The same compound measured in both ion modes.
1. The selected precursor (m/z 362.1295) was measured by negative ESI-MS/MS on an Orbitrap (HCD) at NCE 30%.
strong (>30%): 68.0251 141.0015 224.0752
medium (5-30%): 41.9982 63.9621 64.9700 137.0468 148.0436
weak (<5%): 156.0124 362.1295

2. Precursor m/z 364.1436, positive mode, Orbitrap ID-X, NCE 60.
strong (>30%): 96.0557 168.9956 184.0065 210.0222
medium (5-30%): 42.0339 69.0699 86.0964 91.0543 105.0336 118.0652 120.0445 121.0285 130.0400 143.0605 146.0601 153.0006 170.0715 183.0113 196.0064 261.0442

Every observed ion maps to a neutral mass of 363.1368 from 362.1295 as [M-H]-; 363.1363 from 364.1436 as [M+H]+.
Molecular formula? C16H21N5O3S. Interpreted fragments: from the [M-H]- precursor, 224.0752 C11H14NO2S-; 141.0015 C6H5O2S-; 137.0468 C5H5N4O-; 68.0251 C2H2N3-; 64.9700 HO2S-. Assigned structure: O=S(=O)(c1ccccc1C(=O)NCCn1cncn1)N1CCCCC1.
